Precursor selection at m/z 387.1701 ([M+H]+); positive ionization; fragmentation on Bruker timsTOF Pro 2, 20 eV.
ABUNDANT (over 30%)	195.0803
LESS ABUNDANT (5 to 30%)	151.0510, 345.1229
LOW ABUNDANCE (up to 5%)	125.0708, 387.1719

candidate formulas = C21H26ClF3O (+1.0 ppm), C16H26N4O5S (+1.1 ppm), C12H19F5N8O (+6.8 ppm), C13H22N8O6 (-8.8 ppm); 102 CHNOPSFCl formulas within 10 ppm
formula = C16H26N4O5S
neutral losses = C3H6 (propene) to 345.1229
rdbe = 6
name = 3-(methanesulfonamidomethyl)-N-[5-methyl-2-(propan-2-yloxy)pyridin-3-yl]morpholine-4-carboxamide
smiles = Cc1cnc(OC(C)C)c(NC(=O)N2CCOCC2CNS(C)(=O)=O)c1
